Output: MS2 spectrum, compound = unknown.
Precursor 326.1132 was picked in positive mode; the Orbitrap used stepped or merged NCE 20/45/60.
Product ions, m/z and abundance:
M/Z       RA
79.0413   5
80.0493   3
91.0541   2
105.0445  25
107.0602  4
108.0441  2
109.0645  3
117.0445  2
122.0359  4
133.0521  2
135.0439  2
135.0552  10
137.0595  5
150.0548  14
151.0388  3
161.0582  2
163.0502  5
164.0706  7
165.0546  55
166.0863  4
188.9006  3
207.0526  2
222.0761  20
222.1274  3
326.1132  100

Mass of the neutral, [M+H]+ basis: 326.1132 - 1.0073 = 325.1059 Da
Only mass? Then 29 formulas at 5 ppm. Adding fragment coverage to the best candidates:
C17H15N3O4 -1.0 ppm, 99%
C12H16ClN7O2 +1.6 ppm, 85%
C10H15N9O2S -3.1 ppm, 95%
C12H18F3N3O2S -3.9 ppm, 92%
C14H16FN3O5 -4.5 ppm, 97%
Tie-break: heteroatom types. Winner C17H15N3O4 (-1.0 ppm, RDBE 12); runner-up C14H16FN3O5 needs more element kinds.
Consistent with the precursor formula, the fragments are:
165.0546 C9H9O3+, loss of C8H7N3O
164.0706 C9H10NO2+, loss of C8H6N2O2
151.0388 C8H7O3+, loss of C9H9N3O
150.0548 C8H8NO2+, loss of C9H8N2O2
137.0595 C8H9O2+, loss of C9H7N3O2
80.0493 C5H6N+, loss of C12H10N2O4
79.0413 C5H5N+, loss of C12H11N2O4
Cleavage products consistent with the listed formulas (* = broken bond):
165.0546 *C(=O)c1ccc(OC)cc1OC
137.0595 *c1ccc(OC)cc1OC
80.0493 *c1cccnc1
79.0413 *c1cccnc1
The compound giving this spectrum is 2,4-DIMETHOXY-N-[3-(PYRIDIN-3-YL)-1,2-OXAZOL-5-YL]BENZAMIDE, C17H15N3O4, SMILES COc1ccc(C(=O)Nc2cc(-c3cccnc3)no2)c(OC)c1.
